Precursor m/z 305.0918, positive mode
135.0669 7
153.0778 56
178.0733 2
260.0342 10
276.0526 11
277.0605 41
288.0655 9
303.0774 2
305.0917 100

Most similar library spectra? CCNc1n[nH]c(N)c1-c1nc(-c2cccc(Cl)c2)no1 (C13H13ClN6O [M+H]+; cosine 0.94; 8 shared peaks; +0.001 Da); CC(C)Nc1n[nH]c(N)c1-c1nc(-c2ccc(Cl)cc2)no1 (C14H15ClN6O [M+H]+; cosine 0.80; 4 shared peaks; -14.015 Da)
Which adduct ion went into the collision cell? [M+H]+
Molecular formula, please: C13H13ClN6O
Which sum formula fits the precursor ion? C13H14ClN6O+
What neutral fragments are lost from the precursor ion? H3N (ammonia) to 288.0655; C2H4 (ethylene) to 277.0605; C2H7N (dimethylamine or ethylamine) to 260.0342
Substructure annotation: benzene ring, pyrazole, aryl chloride
Structure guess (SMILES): C(C)Nc1n[nH]c(N)c1-c1nc(-c2ccc(Cl)cc2)no1
Instrument: Bruker timsTOF Pro 2
CE: 20 eV
Collision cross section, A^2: 175.3
